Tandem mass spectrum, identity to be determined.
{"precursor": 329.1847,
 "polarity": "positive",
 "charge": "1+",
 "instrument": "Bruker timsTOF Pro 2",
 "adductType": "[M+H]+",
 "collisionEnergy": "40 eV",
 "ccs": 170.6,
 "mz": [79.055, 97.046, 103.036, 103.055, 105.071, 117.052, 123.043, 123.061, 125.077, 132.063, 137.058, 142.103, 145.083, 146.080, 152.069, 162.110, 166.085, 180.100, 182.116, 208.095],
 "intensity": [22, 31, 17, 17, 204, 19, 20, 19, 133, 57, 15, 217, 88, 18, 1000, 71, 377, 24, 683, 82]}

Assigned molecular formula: C17H23F3N2O. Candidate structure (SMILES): CC1(C)CN(C(=O)NCCc2ccccc2)CCC1C(F)(F)F.
